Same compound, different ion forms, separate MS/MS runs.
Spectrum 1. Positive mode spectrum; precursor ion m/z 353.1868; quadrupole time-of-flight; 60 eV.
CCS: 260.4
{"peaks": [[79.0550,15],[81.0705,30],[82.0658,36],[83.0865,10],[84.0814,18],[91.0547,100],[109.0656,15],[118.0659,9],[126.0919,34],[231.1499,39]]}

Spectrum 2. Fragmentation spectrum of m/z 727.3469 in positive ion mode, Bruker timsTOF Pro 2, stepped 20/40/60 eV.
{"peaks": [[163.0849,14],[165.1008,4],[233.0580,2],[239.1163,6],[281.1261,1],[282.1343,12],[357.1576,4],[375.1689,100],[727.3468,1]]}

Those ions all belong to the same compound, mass 352.1795 from 353.1868 as [M+H]+; 352.1788 from 727.3469 as [2M+Na]+.
formula	C21H24N2O3
fragments	from the [M+H]+ precursor, 231.1499 C14H19N2O+, 126.0919 C7H12NO+, 91.0547 C7H7+, 82.0658 C5H8N+, 81.0705 C6H9+
smiles	NC(=O)CC1CCN(C(=O)C(Oc2ccccc2)c2ccccc2)CC1
